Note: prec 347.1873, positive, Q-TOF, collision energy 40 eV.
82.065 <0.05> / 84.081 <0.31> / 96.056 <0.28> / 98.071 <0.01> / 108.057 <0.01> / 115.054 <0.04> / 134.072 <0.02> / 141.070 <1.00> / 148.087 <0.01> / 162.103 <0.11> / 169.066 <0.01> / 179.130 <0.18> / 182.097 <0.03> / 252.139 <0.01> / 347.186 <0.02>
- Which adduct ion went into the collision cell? [M+H]+
- Elemental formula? C21H22N4O
- Fragment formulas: 179.130 C9H15N4+, 162.103 C9H12N3+, 141.070 C11H9+, 96.056 C4H6N3+, 84.081 C5H10N+
- Neutral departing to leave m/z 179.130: C12H8O
- Marker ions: 84.081 = tetrahydropyridinium (piperidine type)
- Tentative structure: O=C(Cc1cccc2ccccc12)N1CCC(Nc2cccnn2)CC1
